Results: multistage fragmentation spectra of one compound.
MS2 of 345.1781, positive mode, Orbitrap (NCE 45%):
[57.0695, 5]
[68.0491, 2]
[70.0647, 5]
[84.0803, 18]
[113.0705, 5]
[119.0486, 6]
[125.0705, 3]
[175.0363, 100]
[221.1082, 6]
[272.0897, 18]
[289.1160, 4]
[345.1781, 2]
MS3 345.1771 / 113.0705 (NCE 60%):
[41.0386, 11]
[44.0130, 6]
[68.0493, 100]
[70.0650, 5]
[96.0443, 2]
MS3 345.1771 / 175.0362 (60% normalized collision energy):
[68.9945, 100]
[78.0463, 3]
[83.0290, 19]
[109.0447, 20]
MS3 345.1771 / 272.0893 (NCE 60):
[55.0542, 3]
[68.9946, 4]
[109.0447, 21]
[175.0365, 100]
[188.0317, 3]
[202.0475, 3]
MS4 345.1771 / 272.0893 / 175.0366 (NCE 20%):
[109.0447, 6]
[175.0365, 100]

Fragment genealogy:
C17H24F3N2O2+, minus C12H15F3O gives C5H9N2O+
C17H24F3N2O2+, minus C9H18N2O gives C8H6F3O+
C17H24F3N2O2+, minus C4H11N gives C13H13F3NO2+, minus C5H7NO gives C8H6F3O+
{"adduct": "[M+H]+", "formula": "C17H23F3N2O2", "smiles": "CC(C)(C)NC(=O)C1CCN(Cc2ccc(OC(F)(F)F)cc2)C1"}
